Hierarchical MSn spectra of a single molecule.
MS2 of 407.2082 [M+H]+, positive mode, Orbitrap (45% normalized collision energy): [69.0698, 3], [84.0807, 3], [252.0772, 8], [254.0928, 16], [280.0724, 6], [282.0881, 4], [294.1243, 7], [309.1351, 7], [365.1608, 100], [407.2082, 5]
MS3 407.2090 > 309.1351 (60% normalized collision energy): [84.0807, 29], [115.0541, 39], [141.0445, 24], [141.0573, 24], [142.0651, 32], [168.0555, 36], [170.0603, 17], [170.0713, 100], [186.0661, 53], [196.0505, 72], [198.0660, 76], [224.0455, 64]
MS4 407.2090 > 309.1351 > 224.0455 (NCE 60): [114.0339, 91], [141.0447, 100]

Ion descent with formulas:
C23H27N4O3+ -(C6H10O)-> C17H17N4O2+
Q: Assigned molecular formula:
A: C23H26N4O3
Q: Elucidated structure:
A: CC1CCN(C(=O)c2cc(-c3ccc4c(c3)OCCO4)nc3c2cnn3C(C)C)C1
